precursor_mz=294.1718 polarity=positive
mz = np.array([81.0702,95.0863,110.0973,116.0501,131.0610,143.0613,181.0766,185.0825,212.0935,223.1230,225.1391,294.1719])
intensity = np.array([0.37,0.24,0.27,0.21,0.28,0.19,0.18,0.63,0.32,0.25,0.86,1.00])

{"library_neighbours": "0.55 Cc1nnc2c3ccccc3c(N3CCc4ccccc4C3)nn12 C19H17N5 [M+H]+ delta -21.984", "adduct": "[M+H]+", "neutral_mass": "293.1640", "candidate_formulas": "C17H19N5 (+1.6 ppm), C16H23NO4 (+6.2 ppm), C11H24ClN5O2 (+9.1 ppm), C10H24N5O3P (+9.7 ppm); 16 CHNOPSFCl formulas within 10 ppm", "formula": "C17H19N5", "fragments": "212.0935 C11H10N5+; 185.0825 C10H9N4+; 110.0973 C7H12N+; 95.0863 C7H11+; 81.0702 C6H9+", "smiles": "Cc1nnc2c3ccccc3c(N3CC4CCCC4C3)nn12", "instrument": "Bruker timsTOF Pro 2", "collision_energy": "40 eV", "ccs": "170.3"}
